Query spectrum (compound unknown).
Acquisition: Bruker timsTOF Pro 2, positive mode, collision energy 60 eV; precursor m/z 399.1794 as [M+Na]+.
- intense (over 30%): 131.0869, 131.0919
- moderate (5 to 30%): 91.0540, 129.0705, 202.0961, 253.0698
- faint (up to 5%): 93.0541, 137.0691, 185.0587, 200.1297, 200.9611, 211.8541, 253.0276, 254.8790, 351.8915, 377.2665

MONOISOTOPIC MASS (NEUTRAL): 376.1899
Molecular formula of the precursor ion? C22H24N4NaO2+
Assign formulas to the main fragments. 131.0869 C10H11+; 129.0705 C10H9+; 91.0540 C7H7+
Composition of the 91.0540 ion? C7H7+
Determine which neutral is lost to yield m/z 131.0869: C12H13N4NaO2
What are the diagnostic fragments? 91.0540 = benzyl/tropylium
Suggest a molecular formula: C22H24N4O2
Ring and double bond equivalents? 13
Groups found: amide; benzene ring; pyrazole
Proposed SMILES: Cc1oc(-c2cnn(C)c2)nc1C(=O)N(C1CC1)C1CCCc2ccccc21
